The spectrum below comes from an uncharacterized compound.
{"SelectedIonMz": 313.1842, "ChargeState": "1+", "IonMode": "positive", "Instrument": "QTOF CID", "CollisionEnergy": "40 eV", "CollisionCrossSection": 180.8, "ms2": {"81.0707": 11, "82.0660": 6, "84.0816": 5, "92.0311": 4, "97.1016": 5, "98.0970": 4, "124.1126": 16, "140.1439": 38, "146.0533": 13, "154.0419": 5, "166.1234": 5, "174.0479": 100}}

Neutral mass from [M+H]+: 313.1842 - 1.0073 = 312.1769 Da.
Against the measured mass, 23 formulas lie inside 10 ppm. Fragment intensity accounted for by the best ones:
C10H20N10O2 -0.5 ppm, 96%
C15H22F2N4O +2.4 ppm, 100%
C18H21FN4 +6.1 ppm, 93%
Chosen: C15H22F2N4O. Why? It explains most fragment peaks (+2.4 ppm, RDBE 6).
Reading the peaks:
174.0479 C6H6F2N3O+, loss of C9H17N
146.0533 C5H6F2N3+, loss of C10H17NO
140.1439 C9H18N+, loss of C6H5F2N3O
124.1126 C8H14N+, loss of C7H9F2N3O
97.1016 C7H13+, loss of C8H10F2N4O
82.0660 C5H8N+, loss of C10H15F2N3O
81.0707 C6H9+, loss of C9H14F2N4O
The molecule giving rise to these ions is CC(C)(C)C1=CCN(C(=O)Nc2cnn(CC(F)F)c2)CC1 (C15H22F2N4O).
